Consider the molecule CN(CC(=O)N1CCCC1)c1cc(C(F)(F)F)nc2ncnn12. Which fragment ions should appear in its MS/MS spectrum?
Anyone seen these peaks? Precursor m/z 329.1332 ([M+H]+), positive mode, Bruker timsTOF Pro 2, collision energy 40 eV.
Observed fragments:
(70.0660 5) (84.0816 83) (98.0604 3) (112.0766 24) (176.0439 15) (189.0391 15) (203.0546 7) (204.0626 22) (216.0501 13) (218.0657 3) (230.0658 60) (245.0904 2) (258.0614 27) (260.0761 3) (329.1342 100)
CCS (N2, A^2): 170.2
